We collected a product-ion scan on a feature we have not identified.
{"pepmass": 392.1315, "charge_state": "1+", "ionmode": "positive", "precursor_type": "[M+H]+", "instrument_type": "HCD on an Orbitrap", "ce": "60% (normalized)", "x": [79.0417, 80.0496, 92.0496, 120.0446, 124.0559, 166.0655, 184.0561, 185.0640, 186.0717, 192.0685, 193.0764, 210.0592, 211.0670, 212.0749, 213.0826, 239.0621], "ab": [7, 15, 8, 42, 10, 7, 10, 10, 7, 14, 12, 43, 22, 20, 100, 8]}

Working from [M+H]+: M = 392.1315 - 1.0073 = 391.1242 Da.
Taking C21H15F2N5O from the 62 candidates at 5 ppm (-0.6 ppm error, RDBE 16).
Can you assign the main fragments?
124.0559 C7H7FN+, loss of C14H9FN4O
120.0446 C7H6NO+, loss of C14H10F2N4
92.0496 C6H6N+, loss of C15H10F2N4O
80.0496 C5H6N+, loss of C16H10F2N4O
Fragment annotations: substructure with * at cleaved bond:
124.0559 *Nc1cccc(F)c1C
80.0496 *c1ccncc1
These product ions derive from Cc1c(F)cccc1NC(=O)c1nnn(-c2ccccc2F)c1-c1ccncc1, molecular formula C21H15F2N5O.
